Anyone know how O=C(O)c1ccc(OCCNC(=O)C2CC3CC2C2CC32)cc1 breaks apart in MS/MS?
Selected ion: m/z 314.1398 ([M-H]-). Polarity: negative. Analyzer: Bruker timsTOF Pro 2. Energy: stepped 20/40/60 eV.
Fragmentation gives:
92.027: 0.17 [C6H4O-]
93.036: 1.00 [C6H5O-]
137.025: 0.37 [C7H5O3-]
314.140: 0.72 [C18H20NO4-]
